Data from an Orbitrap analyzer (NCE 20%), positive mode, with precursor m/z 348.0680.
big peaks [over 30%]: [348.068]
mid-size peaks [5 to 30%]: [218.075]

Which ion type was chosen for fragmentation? [M+H]+. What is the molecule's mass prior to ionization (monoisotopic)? 347.0608. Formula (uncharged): C15H14ClN5OS. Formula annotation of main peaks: 218.075 C11H12N3S+. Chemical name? 5-chloro-2-[(1-{[1,3]thiazolo[4,5-c]pyridin-2-yl}piperidin-4-yl)oxy]pyrimidine. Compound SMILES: c1nc(OC2CCN(c3nc4cnccc4s3)CC2)ncc1Cl.
